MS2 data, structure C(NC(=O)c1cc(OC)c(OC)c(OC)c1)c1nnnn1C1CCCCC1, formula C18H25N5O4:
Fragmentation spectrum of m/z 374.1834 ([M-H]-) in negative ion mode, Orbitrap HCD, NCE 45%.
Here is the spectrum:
123.092(1.00),42.009(0.38),210.076(0.07),292.104(0.05),240.126(0.05),41.014(0.04),233.057(0.03)
